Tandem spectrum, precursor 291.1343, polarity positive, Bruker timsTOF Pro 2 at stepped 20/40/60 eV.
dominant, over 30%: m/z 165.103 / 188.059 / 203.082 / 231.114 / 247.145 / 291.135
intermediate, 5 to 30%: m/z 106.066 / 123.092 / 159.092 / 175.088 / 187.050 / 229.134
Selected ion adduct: [M+H]+. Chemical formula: C15H18N2O4. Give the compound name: 1-{[3-(N-methylacetamido)phenyl]carbamoyl}cyclobutane-1-carboxylic acid. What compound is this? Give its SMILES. CC(=O)N(C)c1cccc(NC(=O)C2(C(=O)O)CCC2)c1.
